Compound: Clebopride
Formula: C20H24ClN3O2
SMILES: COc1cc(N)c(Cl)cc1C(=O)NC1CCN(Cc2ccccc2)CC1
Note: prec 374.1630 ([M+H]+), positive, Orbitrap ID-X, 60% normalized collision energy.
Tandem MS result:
{"mz": 91.054, "i": 24}; {"mz": 126.010, "i": 3}; {"mz": 128.026, "i": 3}; {"mz": 140.997, "i": 8}; {"mz": 144.021, "i": 4}; {"mz": 168.992, "i": 2}; {"mz": 184.016, "i": 100}
